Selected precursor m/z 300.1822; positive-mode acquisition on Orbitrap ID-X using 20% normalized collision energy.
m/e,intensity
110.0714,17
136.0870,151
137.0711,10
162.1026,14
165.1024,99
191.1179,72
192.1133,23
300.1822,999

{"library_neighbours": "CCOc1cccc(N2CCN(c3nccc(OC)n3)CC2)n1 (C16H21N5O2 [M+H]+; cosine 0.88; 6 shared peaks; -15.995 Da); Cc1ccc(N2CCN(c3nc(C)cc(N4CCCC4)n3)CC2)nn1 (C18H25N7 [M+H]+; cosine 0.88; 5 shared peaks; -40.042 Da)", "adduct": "[M+H]+", "formula": "C16H21N5O", "groups": "pyridine, piperazine, pyrimidine", "smiles": "CCOc1cccnc1N1CCN(c2cc(C)ncn2)CC1"}
